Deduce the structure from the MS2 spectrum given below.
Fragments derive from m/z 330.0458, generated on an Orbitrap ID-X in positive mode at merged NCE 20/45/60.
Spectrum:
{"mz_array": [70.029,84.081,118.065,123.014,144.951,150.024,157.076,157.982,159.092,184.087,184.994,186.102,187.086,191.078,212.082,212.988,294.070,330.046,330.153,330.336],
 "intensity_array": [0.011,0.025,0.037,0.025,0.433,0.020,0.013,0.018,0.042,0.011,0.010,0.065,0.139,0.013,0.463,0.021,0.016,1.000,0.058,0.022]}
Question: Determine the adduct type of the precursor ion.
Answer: [M+H]+
Question: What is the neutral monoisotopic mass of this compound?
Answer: 329.0390
Question: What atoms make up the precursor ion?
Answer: C16H13ClN3OS+
Question: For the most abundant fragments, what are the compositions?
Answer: 212.082 C12H10N3O+, 186.102 C11H12N3+, 144.951 C5H2ClOS+
Question: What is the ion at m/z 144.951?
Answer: C5H2ClOS+
Question: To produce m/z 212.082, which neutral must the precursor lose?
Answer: C4H3ClS
Question: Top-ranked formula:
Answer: C16H12ClN3OS
Question: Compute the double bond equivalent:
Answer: 12
Question: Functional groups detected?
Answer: amide, benzene ring, thiophene, pyrimidine, aryl chloride
Question: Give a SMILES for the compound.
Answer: Cc1ccc(-c2ncc(NC(=O)c3ccc(Cl)s3)cn2)cc1
